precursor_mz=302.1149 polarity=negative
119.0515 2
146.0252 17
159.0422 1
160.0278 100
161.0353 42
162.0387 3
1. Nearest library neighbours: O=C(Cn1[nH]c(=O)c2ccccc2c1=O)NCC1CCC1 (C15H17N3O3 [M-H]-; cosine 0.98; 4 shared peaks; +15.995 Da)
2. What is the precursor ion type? [M-H]-
3. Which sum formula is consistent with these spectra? C15H17N3O4
4. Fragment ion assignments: 161.0353 C8H5N2O2-, 160.0278 C8H4N2O2-, 146.0252 C8H4NO2-
5. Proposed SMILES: N(CC1CCOC1)C(=O)Cn1[nH]c(=O)c2ccccc2c1=O
6. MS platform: Bruker timsTOF Pro 2
7. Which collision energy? 40 eV
8. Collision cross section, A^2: 173.4
